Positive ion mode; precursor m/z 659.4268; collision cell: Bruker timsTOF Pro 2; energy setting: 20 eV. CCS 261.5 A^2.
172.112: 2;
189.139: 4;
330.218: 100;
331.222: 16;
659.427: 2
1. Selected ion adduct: [2M+H]+
2. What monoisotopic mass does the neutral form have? 329.2103
3. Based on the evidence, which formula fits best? C19H27N3O2
4. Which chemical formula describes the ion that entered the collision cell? C38H55N6O4+
5. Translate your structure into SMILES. C1CC(NC(=O)NCCc2c[nH]c3c(CC)cccc23)CCC1O
